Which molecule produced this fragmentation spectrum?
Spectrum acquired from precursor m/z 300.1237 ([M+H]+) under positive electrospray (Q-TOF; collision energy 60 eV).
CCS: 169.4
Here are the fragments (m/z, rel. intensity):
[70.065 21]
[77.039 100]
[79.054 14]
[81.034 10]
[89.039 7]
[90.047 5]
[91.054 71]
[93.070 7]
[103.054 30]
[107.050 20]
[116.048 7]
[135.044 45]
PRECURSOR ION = C17H18NO4+
FRAGMENTS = 135.044 C8H7O2+, 91.054 C7H7+, 77.039 C6H5+
FORMULA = C17H17NO4
SMILES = O=C(O)c1cccc(CC(=O)N2CCCC2c2ccco2)c1
NAME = 3-{2-[2-(furan-2-yl)pyrrolidin-1-yl]-2-oxoethyl}benzoic acid
